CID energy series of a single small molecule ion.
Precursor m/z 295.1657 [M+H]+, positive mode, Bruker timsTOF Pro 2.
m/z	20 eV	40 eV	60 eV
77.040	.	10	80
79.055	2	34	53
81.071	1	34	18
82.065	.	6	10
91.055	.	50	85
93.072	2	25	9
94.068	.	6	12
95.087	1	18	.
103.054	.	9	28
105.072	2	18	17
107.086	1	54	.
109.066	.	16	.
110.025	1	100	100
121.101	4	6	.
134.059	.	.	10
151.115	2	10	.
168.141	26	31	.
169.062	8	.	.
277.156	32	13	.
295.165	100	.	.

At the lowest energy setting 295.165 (C15H23N2O4+) is the base peak; at the highest, 110.025 (C5H4NO2+) is.
Give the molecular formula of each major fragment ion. 277.156 C15H21N2O3+; 168.141 C10H18NO+; 134.059 C8H8NO+; 110.025 C5H4NO2+; 109.066 C7H9O+; 107.086 C8H11+; 105.072 C8H9+; 103.054 C8H7+
Elemental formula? C15H22N2O4
Give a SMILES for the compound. Cc1conc1C(=O)N1CC2(CCOCC2)CCC1CO
